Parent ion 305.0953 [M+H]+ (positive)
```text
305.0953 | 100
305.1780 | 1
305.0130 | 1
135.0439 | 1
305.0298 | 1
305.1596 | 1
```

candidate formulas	C15H16N2O3S (-0.5 ppm), C15H13F5O (-2.1 ppm), C9H19Cl2FN4O2 (+3.7 ppm); 30 CHNOPSFCl formulas within 5 ppm
formula	C15H16N2O3S
instrument	Orbitrap ID-X
collision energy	15% (normalized)
